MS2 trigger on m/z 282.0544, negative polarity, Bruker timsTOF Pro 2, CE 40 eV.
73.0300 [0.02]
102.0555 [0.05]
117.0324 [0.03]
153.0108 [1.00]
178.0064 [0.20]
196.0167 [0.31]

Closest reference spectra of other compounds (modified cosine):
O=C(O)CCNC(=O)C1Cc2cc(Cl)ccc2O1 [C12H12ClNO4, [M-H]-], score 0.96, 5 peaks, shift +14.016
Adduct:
[M-H]-
Formulas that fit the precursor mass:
C12H6FN7O (-0.4 ppm), C13H14ClNO4 (+1.9 ppm), C8H14ClF4NO3 (+6.5 ppm); 39 CHNOPSFCl formulas within 10 ppm
Which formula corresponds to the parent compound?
C13H14ClNO4
What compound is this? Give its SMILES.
CC(CNC(=O)C1Cc2cc(Cl)ccc2O1)C(=O)O
